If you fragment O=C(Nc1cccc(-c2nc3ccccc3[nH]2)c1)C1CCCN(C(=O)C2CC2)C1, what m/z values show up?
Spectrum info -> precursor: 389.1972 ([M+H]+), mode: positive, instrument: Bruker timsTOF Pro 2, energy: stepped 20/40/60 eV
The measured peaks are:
389.1994 100
210.1036 43
321.1725 16
84.0821 15
112.0768 11
152.1080 6
180.1031 4
303.1615 4
Ion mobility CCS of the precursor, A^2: 192.0
